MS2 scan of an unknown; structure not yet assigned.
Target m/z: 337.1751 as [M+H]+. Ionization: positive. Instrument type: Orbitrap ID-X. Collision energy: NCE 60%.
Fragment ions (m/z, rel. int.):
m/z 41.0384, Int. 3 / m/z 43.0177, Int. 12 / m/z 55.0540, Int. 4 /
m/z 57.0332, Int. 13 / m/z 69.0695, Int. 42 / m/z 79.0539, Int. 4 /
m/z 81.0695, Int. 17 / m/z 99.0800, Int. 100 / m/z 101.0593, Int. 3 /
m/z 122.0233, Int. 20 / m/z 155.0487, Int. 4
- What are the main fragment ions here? 122.0233 C6H4NO2+; 99.0800 C6H11O+; 69.0695 C5H9+
- Looking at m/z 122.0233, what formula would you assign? C6H4NO2+
- What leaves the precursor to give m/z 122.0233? C11H21NO3
- Formula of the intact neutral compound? C17H24N2O5
- Molecular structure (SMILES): COC(=O)CCCNC(=O)c1ccc(OCC2CCOCC2)nc1
